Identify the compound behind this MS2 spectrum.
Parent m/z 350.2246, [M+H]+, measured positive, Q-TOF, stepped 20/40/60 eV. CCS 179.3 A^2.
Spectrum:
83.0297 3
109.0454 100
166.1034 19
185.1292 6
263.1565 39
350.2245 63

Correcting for [M+H]+, the parent compound comes out at 350.2246 - 1.0073 = 349.2173 Da.
Entry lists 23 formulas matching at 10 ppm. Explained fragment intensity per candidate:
C12H28FN9S +0.2 ppm, 100%
C19H28FN3O2 +2.2 ppm, 100%
C12H25F2N9O +6.6 ppm, 100%
C14H31N5O3S +7.3 ppm, 98%
Candidates C19H28FN3O2 and C12H28FN9S share identical fragment coverage; final call C19H28FN3O2 (+2.2 ppm, RDBE 7).
Sub-formulas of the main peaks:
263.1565 C15H20FN2O+, loss of morpholine (C4H9NO)
185.1292 C9H17N2O2+, loss of C10H12FN
166.1034 C10H13FN+, loss of C9H16N2O2
109.0454 C7H6F+, loss of C12H23N3O2; fluorobenzyl
The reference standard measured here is 3-cyclopropyl-3-[(2-fluorophenyl)methyl]-1-[2-methyl-2-(morpholin-4-yl)propyl]urea, C19H28FN3O2, CC(C)(CNC(=O)N(Cc1ccccc1F)C1CC1)N1CCOCC1.
